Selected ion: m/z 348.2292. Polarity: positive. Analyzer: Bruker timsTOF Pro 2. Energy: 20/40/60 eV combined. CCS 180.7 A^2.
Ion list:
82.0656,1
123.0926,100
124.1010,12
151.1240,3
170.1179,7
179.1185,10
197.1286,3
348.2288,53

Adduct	[M+H]+
Formula	C19H29N3O3
Smiles	Cc1nn(C)c(C)c1CC(C)C(=O)N1C(C(=O)O)CC2CCCCC21
